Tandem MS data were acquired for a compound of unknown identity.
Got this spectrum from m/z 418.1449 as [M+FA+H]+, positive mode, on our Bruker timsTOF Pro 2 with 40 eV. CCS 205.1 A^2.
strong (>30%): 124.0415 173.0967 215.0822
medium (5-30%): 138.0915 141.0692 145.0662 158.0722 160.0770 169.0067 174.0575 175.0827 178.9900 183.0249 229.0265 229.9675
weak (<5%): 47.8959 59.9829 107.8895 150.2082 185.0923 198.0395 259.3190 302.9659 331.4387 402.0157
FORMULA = C19H21N3O3S
SMILES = COc1ccc2c(c1)C1(CC1)CN(C(=O)Nc1nc3c(s1)COCC3)C2
